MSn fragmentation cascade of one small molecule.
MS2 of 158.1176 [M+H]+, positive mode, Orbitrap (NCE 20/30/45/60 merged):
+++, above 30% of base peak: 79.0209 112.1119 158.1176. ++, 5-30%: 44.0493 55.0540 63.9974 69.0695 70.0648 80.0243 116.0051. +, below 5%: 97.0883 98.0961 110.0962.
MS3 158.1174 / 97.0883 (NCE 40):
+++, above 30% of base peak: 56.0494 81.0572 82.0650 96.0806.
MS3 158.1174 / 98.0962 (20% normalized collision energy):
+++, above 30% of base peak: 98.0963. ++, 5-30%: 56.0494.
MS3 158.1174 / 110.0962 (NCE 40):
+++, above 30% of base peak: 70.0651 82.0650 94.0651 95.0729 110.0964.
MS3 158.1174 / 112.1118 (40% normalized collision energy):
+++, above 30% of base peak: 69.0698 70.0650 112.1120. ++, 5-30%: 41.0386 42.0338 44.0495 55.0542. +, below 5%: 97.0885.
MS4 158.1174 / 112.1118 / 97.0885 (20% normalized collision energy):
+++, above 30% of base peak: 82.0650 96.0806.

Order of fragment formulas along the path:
C8H16NO2+, minus C2H5O2 gives C6H11N+
C8H16NO2+, minus C2H4O2 gives C6H12N+
C8H16NO2+, minus CH4O2 gives C7H12N+
C8H16NO2+, minus CH2O2 gives C7H14N+, minus CH3 gives C6H11N+
FORMULA	C8H15NO2
SMILES	CC1CCN(CC(=O)O)CC1
